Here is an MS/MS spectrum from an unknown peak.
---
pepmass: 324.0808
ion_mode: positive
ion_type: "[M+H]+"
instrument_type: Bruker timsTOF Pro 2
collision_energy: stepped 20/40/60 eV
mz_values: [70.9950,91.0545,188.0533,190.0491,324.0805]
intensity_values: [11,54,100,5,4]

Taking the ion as [M+H]+, the neutral mass is 324.0808 - 1.0073 = 323.0735 Da.
Accurate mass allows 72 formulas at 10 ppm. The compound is C17H13N3O2S (+2.1 ppm, 13 rings plus double bonds).
Key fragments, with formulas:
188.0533 C11H10NS+, loss of C6H4N2O2
91.0545 C7H7+, loss of C10H7N3O2S; benzyl/tropylium
Fragment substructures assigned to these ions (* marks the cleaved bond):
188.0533 *Cc1csc(Cc2ccccc2)n1
91.0545 *Cc1ccccc1
These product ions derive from c12cccnc1n(Cc1csc(Cc3ccccc3)n1)c(=O)o2, molecular formula C17H13N3O2S.
